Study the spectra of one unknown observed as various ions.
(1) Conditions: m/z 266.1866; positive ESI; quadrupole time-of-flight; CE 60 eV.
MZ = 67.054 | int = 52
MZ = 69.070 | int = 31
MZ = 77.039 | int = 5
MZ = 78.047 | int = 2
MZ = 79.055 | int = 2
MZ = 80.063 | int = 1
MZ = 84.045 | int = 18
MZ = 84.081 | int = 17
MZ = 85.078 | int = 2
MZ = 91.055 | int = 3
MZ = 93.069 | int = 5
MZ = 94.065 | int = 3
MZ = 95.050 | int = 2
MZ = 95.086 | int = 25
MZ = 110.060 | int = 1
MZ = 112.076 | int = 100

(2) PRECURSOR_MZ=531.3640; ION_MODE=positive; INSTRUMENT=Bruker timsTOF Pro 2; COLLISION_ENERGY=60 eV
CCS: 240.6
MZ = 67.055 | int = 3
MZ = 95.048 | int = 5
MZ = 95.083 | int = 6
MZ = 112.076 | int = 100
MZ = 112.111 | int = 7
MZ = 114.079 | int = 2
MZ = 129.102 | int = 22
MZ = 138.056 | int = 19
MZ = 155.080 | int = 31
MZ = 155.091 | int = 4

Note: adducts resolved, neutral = 265.1793 from 266.1866 as [M+H]+; 265.1784 from 531.3640 as [2M+H]+.
Question: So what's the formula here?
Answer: C14H23N3O2
Question: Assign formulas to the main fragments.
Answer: from the [2M+H]+ precursor, 155.080 C7H11N2O2+, 138.056 C7H8NO2+, 129.102 C6H13N2O+, 112.111 C7H14N+, 112.076 C6H10NO+
Question: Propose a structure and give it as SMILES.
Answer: NC(=O)C1CCC(NC(=O)NC2CC3CCCC32)C1
